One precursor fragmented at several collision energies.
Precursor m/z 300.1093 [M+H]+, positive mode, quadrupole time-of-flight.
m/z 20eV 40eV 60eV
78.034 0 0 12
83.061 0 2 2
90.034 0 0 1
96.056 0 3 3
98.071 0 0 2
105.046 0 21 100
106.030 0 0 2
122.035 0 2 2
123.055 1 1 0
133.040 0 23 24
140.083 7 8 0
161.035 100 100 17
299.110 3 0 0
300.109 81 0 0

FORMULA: C14H13N5O3
SMILES: O=C1CCC(c2noc(-c3cccc4[nH]c(=O)[nH]c34)n2)CN1
NAME: 4-[3-(6-oxopiperidin-3-yl)-1,2,4-oxadiazol-5-yl]-2,3-dihydro-1H-1,3-benzodiazol-2-one
